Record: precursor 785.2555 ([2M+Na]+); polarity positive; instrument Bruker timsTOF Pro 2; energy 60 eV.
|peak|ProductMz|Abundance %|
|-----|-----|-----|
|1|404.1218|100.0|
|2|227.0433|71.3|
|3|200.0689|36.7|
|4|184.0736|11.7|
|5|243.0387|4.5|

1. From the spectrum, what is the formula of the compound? C20H19N3O5
2. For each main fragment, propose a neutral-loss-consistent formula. 404.1218 C20H19N3NaO5+
3. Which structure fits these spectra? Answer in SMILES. CC(C)Oc1ccc(-c2nonc2NC(=O)C2COc3ccccc3O2)cc1
